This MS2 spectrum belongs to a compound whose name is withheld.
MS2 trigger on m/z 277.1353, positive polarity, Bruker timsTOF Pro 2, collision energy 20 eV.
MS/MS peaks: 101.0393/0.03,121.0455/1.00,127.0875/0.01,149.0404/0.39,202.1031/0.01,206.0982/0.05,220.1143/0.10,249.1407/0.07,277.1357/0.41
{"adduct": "[M+H-CH3OH]+", "formula": "C16H21FN2O3", "rdbe": "7", "groups": "amide; lactam; methoxy; benzene ring; aryl fluoride", "smiles": "COC(C)(C(=O)N1CCCN(C)C(=O)C1)c1ccccc1F", "name": "4-[2-(2-fluorophenyl)-2-methoxypropanoyl]-1-methyl-1,4-diazepan-2-one"}
